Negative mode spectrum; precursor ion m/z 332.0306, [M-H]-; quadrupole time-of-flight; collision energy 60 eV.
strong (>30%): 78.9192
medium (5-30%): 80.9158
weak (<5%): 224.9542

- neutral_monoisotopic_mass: 333.0376
- Molecular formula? C13H17BrFNO3
- Composition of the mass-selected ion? C13H16BrFNO3-
- Unsaturation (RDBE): 5
- Give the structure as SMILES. CC(CO)(CO)NC(=O)CCc1ccc(Br)cc1F
- Can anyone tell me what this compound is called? 3-(4-bromo-2-fluorophenyl)-N-(1,3-dihydroxy-2-methylpropan-2-yl)propanamide
